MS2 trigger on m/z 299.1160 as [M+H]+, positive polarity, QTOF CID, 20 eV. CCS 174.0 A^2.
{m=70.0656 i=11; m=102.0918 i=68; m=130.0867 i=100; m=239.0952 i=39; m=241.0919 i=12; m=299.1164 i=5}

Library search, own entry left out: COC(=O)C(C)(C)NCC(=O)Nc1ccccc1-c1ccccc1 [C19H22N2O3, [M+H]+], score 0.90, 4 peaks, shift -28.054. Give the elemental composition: C14H19ClN2O3. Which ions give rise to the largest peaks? 239.0952 C12H16ClN2O+; 130.0867 C6H12NO2+; 102.0918 C5H12NO+. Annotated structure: CCC(NCC(=O)Nc1ccc(C)cc1Cl)C(=O)OC. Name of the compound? methyl 2-({[(2-chloro-4-methylphenyl)carbamoyl]methyl}amino)butanoate.
